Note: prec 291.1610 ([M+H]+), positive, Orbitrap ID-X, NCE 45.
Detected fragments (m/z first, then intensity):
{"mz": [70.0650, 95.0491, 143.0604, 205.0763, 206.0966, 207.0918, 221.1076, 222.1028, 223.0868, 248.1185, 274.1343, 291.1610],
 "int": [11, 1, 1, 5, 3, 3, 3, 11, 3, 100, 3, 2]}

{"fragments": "248.1185 C16H14N3+, 222.1028 C14H12N3+, 70.0650 C4H8N+", "formula": "C18H18N4", "rdbe": "12", "groups": "secondary amine; aniline nitrogen; benzene ring; piperazine; pyrimidine", "name": "4-phenyl-2-(piperazin-1-yl)quinazoline", "smiles": "c1ccc(-c2nc(N3CCNCC3)nc3ccccc23)cc1"}
